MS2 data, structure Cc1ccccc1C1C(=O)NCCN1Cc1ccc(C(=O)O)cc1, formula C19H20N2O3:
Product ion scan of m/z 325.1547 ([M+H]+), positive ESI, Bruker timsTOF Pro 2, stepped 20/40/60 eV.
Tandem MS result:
m_z = [77.040,79.055,99.056,103.055,105.070,107.050,132.081,135.045,150.055,178.086,190.110,193.098,254.118,297.161,307.145,325.155];
relInt = [9,4,5,5,26,50,3,74,3,4,3,11,27,100,4,23];
ion = ["C6H5+","C6H7+","C4H7N2O+","C8H7+","C8H9+","C7H7O+","C9H10N+","C8H7O2+","C8H8NO2+","C10H12NO2+","C11H14N2O+","C10H13N2O2+","C16H16NO2+","C18H21N2O2+","C19H19N2O2+","C19H21N2O3+"]
CCS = 180.4
